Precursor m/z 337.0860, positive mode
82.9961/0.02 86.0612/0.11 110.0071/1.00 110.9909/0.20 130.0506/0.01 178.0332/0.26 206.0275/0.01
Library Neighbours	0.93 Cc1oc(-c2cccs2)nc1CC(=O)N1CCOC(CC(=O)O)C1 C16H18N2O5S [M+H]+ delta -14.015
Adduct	[M+H]+
Formula	C15H16N2O5S
Fragments	178.0332 C9H8NOS+; 86.0612 C4H8NO+
Smiles	O=C(O)C1COCCN1C(=O)Cc1nc(-c2cccs2)oc1C
Name	4-{2-[5-methyl-2-(thiophen-2-yl)-1,3-oxazol-4-yl]acetyl}morpholine-3-carboxylic acid
Instrument	Bruker timsTOF Pro 2
Collision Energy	60 eV
Ccs	177.3
